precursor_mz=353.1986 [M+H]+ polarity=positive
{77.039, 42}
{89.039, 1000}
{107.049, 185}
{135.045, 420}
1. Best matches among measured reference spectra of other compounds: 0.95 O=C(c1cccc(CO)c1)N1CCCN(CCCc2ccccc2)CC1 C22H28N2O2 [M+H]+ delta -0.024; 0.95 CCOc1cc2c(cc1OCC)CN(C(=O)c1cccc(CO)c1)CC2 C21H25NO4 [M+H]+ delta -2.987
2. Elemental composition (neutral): C20H24N4O2
3. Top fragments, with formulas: 135.045 C8H7O2+; 107.049 C7H7O+; 89.039 C7H5+
4. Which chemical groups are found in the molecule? amide, alcohol, benzene ring, pyrrolidine
5. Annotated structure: c1ccc(CO)cc1C(=O)N1CC(c2nc(C3CC3)n[nH]2)C(C2CC2)C1
6. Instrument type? Bruker timsTOF Pro 2
7. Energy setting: 60 eV
8. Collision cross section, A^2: 188.3
